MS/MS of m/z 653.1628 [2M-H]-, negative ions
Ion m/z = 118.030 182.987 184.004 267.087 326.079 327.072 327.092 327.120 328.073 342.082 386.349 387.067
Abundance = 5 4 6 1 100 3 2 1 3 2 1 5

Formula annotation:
C14H15F2N3O2S
What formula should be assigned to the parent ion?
C28H29F4N6O4S2-
Functional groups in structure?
phenol, alcohol, benzene ring, piperidine
Enter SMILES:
s1c(-c2ccc(O)cc2)nnc1N1CCC(O)(C(F)F)CC1
Instrument:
Bruker timsTOF Pro 2
Energy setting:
stepped 20/40/60 eV
Collision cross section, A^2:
235.0
